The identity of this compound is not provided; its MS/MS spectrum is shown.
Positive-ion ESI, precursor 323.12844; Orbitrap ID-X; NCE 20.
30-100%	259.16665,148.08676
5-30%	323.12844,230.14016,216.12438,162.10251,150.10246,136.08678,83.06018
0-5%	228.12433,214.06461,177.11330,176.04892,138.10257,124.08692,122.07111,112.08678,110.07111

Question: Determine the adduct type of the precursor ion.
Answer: [M+H]+
Question: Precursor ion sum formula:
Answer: C13H19N6O2S+
Question: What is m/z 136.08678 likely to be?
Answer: C7H10N3+
Question: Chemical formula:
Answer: C13H18N6O2S
Question: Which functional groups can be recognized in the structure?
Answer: sulfonamide; imidazole
Question: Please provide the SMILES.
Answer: Cc1ccc(N2CC(N(C)S(=O)(=O)c3nccn3C)C2)nn1
